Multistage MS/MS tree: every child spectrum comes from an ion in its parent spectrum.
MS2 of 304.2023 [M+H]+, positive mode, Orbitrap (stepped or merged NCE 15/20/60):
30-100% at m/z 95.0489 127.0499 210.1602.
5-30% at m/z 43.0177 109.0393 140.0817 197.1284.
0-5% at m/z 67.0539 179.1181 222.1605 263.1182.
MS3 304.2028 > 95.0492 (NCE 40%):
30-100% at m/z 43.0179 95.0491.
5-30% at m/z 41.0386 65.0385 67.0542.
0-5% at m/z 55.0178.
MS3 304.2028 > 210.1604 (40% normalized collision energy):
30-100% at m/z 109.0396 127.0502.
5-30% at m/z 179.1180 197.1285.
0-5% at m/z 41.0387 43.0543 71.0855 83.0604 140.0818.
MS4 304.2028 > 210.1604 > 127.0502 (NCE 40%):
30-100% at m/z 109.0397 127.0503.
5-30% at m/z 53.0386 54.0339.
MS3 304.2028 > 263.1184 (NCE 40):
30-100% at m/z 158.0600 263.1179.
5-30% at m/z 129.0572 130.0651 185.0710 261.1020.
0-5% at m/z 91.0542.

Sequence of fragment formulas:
C17H26N3O2+ -(C11H19N3O)-> C6H7O+
C17H26N3O2+ -(C6H6O)-> C11H20N3O+
C17H26N3O2+ -(H11NO)-> C17H15N2O+
formula: C17H25N3O2
smiles: CCC(CC)n1nc(C(=O)N(C)Cc2ccc(C)o2)cc1C
